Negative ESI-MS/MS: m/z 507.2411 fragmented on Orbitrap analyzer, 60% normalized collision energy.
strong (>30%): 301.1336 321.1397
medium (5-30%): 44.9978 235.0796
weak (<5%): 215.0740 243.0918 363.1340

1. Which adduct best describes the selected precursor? [M+HCOO]-
2. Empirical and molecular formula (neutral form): C27H31FN4O2
3. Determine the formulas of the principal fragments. 301.1336 C20H17N2O-; 243.0918 C17H11N2-
4. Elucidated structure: C(CNC(=O)c1cc(-c2ccc(CN3CCOCC3)cc2)nc2ccc(F)cc12)N1CCCC1
